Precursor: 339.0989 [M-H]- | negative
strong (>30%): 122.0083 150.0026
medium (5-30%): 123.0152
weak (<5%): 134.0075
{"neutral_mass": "340.1057", "candidate_formulas": "C16H18F2N2O2S (+1.4 ppm), C15H23ClF2O2S (-4.0 ppm), C10H21Cl2F3N4O (+5.1 ppm), C14H12N8O3 (+8.6 ppm); 89 CHNOPSFCl formulas within 10 ppm", "formula": "C16H18F2N2O2S", "fragments": "123.0152 C6H5NS-", "smiles": "CCC(C(=O)Nc1ccc(SC(F)F)cc1)c1c(C)noc1C", "instrument": "Bruker timsTOF Pro 2", "collision_energy": "60 eV", "ccs": "181.0"}
